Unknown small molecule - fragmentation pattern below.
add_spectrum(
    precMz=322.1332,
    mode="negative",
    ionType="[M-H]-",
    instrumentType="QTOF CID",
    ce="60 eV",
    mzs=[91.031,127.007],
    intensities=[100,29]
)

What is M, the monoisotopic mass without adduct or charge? 323.1401. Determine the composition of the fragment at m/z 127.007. C5H4ClN2-. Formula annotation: C16H22ClN3O2. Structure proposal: N(C(=O)C(C)NC(=O)CC1CCCCC1)c1ncccc1Cl.
